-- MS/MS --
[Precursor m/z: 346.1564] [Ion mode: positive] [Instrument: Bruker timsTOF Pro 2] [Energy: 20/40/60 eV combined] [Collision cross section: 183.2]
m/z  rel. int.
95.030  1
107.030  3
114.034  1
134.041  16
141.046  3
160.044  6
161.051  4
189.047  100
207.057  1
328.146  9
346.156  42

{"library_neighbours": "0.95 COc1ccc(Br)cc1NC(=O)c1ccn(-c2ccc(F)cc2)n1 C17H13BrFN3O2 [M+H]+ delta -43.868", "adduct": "[M+H]+", "neutral_mass": "345.1489", "formula": "C18H20FN3O3", "fragments": "328.146 C18H19FN3O2+, 189.047 C10H6FN2O+, 161.051 C9H6FN2+, 160.044 C9H5FN2+", "groups": "carboxylic acid, amide, benzene ring, pyrazole, aryl fluoride", "smiles": "O=C(O)CC1CCCN(C(=O)c2ccn(-c3ccc(F)cc3)n2)CC1"}
